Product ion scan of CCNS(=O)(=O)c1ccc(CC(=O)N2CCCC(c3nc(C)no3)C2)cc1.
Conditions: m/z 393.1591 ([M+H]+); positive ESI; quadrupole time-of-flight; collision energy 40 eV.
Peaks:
```
134.097   100
168.114   95
139.087   69
272.140   24
284.140   21
84.082   15
132.045   13
173.072   12
117.034   12
151.087   12
112.076   8
180.996   7
82.066   6
133.029   6
125.072   5
166.098   4
```
Ion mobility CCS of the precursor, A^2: 188.8
